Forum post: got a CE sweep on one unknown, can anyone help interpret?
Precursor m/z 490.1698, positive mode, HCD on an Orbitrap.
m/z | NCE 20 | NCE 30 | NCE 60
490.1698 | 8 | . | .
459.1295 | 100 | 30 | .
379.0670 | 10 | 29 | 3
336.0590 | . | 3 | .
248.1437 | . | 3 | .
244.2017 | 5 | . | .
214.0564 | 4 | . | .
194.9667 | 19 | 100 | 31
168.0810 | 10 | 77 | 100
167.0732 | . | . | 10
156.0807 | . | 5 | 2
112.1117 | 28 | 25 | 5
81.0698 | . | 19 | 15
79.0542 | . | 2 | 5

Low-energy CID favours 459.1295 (C27H24ClN2OS+), whereas high-energy CID favours 168.0810 (C12H10N+).
{"adduct": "[M+H]+", "fragments": "459.1295 C27H24ClN2OS+, 379.0670 C21H16ClN2OS+, 194.9667 C9H4ClOS+, 168.0810 C12H10N+, 112.1117 C7H14N+, 81.0698 C6H9+", "formula": "C28H28ClN3OS", "smiles": "CNC1CCC(N(Cc2cccc(-c3ccncc3)c2)C(=O)c2sc3ccccc3c2Cl)CC1"}
